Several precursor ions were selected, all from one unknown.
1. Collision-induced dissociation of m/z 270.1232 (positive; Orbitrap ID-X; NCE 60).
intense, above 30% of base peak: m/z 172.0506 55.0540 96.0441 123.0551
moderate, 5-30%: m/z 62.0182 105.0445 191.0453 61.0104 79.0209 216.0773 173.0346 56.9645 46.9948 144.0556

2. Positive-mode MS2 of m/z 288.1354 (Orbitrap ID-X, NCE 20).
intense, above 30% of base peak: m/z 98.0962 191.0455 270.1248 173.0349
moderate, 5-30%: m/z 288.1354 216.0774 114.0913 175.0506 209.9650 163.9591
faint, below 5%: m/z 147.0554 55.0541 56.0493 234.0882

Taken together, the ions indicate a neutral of 287.1265 from 270.1232 as [M+H-H2O]+, 287.1281 from 288.1354 as [M+H]+.
Which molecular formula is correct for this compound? C15H17N3O3. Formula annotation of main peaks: from the [M+H-H2O]+ precursor, 216.0773 C11H10N3O2+; 173.0346 C9H5N2O2+; 172.0506 C9H6N3O+; 96.0441 C5H6NO+; 55.0540 C4H7+. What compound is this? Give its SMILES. O=C(c1cnc2ccccn2c1=O)N(CCO)C1CCC1.
